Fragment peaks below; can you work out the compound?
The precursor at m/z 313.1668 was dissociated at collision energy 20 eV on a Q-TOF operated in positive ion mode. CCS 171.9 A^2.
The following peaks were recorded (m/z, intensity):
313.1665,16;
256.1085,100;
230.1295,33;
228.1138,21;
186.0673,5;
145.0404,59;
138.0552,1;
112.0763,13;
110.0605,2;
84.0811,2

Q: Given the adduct [M+H]+, what is the neutral mass? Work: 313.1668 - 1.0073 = 312.1595 Da.
formula_candidates=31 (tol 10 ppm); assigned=C17H20N4O2; error=+2.9 ppm; rdbe=10
Consistent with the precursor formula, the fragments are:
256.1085 C14H14N3O2+, loss of C3H7N
230.1295 C13H16N3O+, loss of C4H5NO
228.1138 C13H14N3O+, loss of C4H7NO
145.0404 C8H5N2O+, loss of C9H16N2O
112.0763 C6H10NO+, loss of C11H11N3O
Pieces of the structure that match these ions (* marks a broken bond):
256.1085 *C(=O)N1CCC(c2nc(-c3ccccc3)no2)CC1
230.1295 *N1CCC(c2nc(-c3ccccc3)no2)CC1
228.1138 *N1CCC(c2nc(-c3ccccc3)no2)CC1
145.0404 *c1nc(-c2ccccc2)no1
Taken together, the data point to C=CCNC(=O)N1CCC(c2nc(-c3ccccc3)no2)CC1 (C17H20N4O2).
